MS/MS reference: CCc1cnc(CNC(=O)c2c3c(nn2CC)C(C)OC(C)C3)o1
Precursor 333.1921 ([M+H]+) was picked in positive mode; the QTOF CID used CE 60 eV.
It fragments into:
Tall, over 30% at m/z 135.0558.
Medium, 5 to 30% at m/z 67.0180	77.0386	80.0497	107.0605	110.0605	163.0872	179.0822.
Short, up to 5% at m/z 79.0542	82.0653	106.0653	109.0763	119.0604	133.0760.
